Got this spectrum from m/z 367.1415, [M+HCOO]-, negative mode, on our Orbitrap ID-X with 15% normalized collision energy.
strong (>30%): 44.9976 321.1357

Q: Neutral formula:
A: C18H18N4O2
Q: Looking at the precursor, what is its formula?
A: C19H19N4O4-
Q: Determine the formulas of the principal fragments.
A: 321.1357 C18H17N4O2-
Q: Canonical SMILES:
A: O=C(Cc1c[nH]c2ccccc12)N1CCC(Oc2cnccn2)C1
